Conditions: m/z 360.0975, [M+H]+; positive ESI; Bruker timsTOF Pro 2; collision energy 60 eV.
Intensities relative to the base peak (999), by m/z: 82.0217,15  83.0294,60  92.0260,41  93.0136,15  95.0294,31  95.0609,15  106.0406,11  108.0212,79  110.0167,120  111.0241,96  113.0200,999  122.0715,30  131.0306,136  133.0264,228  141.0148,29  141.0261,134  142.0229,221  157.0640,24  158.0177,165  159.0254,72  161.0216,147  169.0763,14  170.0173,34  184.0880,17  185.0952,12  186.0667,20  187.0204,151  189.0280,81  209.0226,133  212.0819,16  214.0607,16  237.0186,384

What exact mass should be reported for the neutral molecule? 359.0893
Determine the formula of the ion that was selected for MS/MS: C15H14F4N3O3+
Major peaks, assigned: 237.0186 C9H5F4O3+, 187.0204 C8H5F2O3+, 113.0200 C6H3F2+
Composition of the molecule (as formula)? C15H13F4N3O3
What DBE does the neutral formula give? 9
Which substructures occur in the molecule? amide; benzene ring; pyrazole
Give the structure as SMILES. O=C(c1cc(OC(F)F)cc(OC(F)F)c1)N1CCCc2n[nH]cc21
